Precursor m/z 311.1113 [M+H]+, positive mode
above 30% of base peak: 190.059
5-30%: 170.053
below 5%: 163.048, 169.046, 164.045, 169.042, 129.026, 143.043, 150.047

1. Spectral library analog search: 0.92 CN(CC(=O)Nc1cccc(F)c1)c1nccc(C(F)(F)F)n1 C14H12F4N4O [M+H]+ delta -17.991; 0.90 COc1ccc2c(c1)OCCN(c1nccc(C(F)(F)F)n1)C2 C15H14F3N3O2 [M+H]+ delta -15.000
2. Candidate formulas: C14H13F3N4O (-0.4 ppm), C10H19ClN4O5 (-1.2 ppm), C19H18O2S (+4.1 ppm), C14H19ClN4S (+6.9 ppm), C16H16F2O4 (+7.6 ppm); 48 CHNOPSFCl formulas within 10 ppm
3. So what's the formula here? C14H13F3N4O
4. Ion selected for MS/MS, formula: C14H14F3N4O+
5. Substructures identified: amide; benzene ring; pyrimidine; trifluoromethyl
6. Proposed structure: C(F)(F)(F)c1ccnc(NC(C)C(=O)Nc2ccccc2)n1
7. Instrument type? Bruker timsTOF Pro 2
8. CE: 40 eV
9. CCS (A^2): 167.6
